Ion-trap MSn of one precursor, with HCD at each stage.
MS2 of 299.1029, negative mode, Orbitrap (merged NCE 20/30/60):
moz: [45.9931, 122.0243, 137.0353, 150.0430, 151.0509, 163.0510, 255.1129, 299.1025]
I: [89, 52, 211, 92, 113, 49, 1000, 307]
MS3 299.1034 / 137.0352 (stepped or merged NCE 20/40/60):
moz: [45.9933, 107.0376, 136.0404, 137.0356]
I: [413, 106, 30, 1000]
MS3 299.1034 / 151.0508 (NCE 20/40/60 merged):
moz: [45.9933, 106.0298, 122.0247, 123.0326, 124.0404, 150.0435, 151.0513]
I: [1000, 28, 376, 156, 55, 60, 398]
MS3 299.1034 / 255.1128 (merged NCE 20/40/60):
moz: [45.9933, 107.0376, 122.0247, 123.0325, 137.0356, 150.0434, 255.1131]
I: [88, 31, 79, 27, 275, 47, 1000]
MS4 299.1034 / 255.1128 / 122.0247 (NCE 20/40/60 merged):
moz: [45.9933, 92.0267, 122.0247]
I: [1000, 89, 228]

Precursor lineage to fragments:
C16H15N2O4-, minus C10H10O2 gives C6H5N2O2-
C16H15N2O4-, minus C9H8O2 gives C7H7N2O2-
C16H15N2O4-, minus CO2 gives C15H15N2O2-, minus C9H11N gives C6H4NO2-
1. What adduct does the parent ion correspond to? [M-H]-
2. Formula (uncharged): C16H16N2O4
3. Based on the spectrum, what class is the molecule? Benzene and substituted derivatives / Benzoic acids and derivatives
4. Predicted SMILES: O=C(O)c1cc([N+](=O)[O-])ccc1NCCCc1ccccc1
5. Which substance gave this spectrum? NPPB
